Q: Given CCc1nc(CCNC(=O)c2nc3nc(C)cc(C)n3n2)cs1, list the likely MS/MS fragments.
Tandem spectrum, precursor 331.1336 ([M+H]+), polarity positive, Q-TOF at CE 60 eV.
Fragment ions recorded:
85.011[96]; 93.045[6]; 107.061[33]; 120.056[10]; 125.030[68] C6H7NS+; 140.053[100] C7H10NS+; 149.083[24] C7H9N4+; 175.062[69] C8H7N4O+
CCS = 179.9
